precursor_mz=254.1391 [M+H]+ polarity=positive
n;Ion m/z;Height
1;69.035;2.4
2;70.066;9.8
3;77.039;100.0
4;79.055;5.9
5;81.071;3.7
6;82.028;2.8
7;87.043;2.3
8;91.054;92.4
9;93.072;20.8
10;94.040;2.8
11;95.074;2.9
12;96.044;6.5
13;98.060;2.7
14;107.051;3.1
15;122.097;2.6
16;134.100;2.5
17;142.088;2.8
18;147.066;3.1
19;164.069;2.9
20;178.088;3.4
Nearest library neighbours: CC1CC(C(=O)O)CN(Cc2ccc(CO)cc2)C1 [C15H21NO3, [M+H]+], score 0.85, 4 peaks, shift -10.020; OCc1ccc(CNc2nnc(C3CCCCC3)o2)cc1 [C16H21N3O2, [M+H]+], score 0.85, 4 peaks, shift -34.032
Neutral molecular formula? C13H19NO4
Index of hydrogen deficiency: 5
Predicted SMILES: O=C(N1CCC(C(=O)O)C1)C12CCCC1OCC2
Q: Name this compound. rac-1-[(3aR,6aS)-hexahydro-2H-cyclopenta[b]furan-3a-carbonyl]pyrrolidine-3-carboxylic acid
Instrument: Bruker timsTOF Pro 2
Which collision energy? 60 eV
CCS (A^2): 152.8
